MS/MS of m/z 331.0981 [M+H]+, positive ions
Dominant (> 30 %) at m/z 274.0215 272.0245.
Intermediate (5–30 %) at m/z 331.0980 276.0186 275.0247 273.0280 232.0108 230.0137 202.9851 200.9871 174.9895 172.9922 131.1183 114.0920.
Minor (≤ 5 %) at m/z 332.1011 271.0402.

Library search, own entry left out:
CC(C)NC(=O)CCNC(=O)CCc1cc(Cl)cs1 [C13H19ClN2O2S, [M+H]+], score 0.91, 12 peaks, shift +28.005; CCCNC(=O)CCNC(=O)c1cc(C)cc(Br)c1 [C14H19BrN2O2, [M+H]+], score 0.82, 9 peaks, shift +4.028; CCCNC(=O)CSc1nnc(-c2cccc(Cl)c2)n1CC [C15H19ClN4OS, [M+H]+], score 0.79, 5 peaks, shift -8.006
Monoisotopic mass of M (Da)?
330.0902
Which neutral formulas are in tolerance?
C11H15FN6O3S (-0.6 ppm), C15H20Cl2N2O2 (+1.9 ppm), C9H15ClN10S (+5.4 ppm), C19H16F2OS (+5.5 ppm), C11H24ClN2O3PS (-7.7 ppm); 84 CHNOPSFCl formulas within 10 ppm
What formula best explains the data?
C15H20Cl2N2O2
Fragmentation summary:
272.0245 C12H12Cl2NO2+, 230.0137 C10H10Cl2NO+, 172.9922 C8H7Cl2+
Functional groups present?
amide, benzene ring, aryl chloride
Which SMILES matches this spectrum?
CC(C)NC(=O)CCNC(=O)C(C)c1c(Cl)cccc1Cl
Instrument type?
Bruker timsTOF Pro 2
Collision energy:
20 eV
Collision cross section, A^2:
177.8
